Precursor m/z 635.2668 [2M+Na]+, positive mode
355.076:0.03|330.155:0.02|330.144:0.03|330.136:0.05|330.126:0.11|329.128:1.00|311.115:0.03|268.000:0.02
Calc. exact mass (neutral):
306.1380
What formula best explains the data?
C16H19FN2O3
2D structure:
CN(CC(=O)Nc1cccc(F)c1)C(=O)C1CC2CCC1O2
MS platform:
Bruker timsTOF Pro 2
Energy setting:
60 eV
CCS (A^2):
230.4
